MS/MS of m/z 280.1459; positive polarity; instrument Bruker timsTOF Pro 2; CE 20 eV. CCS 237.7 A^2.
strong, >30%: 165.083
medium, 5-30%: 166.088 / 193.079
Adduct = [M+H]+
Candidate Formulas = C14H18FN3O2 (+1.1 ppm), C11H19F2N3O3 (-3.0 ppm), C12H23FNO3P (-4.8 ppm), C17H17N3O (+5.2 ppm); 14 CHNOPSFCl formulas within 10 ppm
Formula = C14H18FN3O2
Fragments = 193.079 C10H10FN2O+; 165.083 C9H10FN2+
Rdbe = 7
Groups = amide, pyridine, morpholine, pyrrolidine, aryl fluoride
Smiles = c1cc(F)nc(N2CCCC2C(=O)N2CCOCC2)c1
